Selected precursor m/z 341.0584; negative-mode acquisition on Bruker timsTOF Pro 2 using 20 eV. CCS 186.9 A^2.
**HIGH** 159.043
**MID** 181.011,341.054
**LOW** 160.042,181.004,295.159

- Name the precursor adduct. [M-H]-
- Neutral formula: C15H13F3N2O2S
- Which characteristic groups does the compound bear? amide, benzene ring, thiophene, trifluoromethyl
- Please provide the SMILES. Cc1sc(C(N)=O)cc1NC(=O)Cc1ccc(C(F)(F)F)cc1
